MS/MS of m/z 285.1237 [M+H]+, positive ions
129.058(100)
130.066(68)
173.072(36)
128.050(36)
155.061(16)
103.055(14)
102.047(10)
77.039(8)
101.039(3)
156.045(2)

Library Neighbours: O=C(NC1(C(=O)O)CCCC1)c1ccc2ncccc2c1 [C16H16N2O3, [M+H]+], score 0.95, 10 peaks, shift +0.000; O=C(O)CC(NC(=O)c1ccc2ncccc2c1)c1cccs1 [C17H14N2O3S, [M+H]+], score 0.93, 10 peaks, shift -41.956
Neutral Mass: 284.1161
Candidate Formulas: C16H16N2O3 (+1.2 ppm), C13H17FN2O4 (-2.9 ppm), C8H20N4O5S (+3.5 ppm); 33 CHNOPSFCl formulas within 10 ppm
Formula: C16H16N2O3
Precursor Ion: C16H17N2O3+
Fragments: 173.072 C10H9N2O+, 155.061 C10H7N2+, 130.066 C9H8N+, 129.058 C9H7N+, 128.050 C9H6N+
Diagnostic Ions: 77.039 = phenyl
Smiles: O=C(O)CC(NC(=O)c1ccc2ncccc2c1)C1CC1
Instrument: Bruker timsTOF Pro 2
Collision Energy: 60 eV
Ccs: 172.9
